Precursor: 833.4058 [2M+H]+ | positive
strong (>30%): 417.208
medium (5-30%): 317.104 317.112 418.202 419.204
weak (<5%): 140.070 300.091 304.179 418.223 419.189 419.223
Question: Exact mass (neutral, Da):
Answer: 416.1994
Question: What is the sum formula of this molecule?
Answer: C20H28N6O2S
Question: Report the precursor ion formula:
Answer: C40H57N12O4S2+
Question: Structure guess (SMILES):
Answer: CCc1ncc(C(=O)NCC2CCn3ncc(C(=O)N4CCN(C)CC4)c3C2)s1
Question: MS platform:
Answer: Bruker timsTOF Pro 2
Question: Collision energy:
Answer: 40 eV
Question: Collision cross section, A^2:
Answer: 283.4
